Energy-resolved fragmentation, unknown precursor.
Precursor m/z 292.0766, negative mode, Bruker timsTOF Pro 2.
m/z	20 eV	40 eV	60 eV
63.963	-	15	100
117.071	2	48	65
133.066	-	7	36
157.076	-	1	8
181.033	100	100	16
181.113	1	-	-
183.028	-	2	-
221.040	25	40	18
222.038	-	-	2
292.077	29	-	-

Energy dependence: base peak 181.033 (C9H9O2S-) at low CE -> 63.963 (O2S-) at high CE.
{"adduct": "[M-H]-", "fragments": "181.033 C9H9O2S-; 117.071 C9H9-; 63.963 O2S-", "formula": "C13H15N3O3S", "smiles": "CCc1nc(NS(=O)(=O)c2ccc3c(c2)CCC3)no1"}
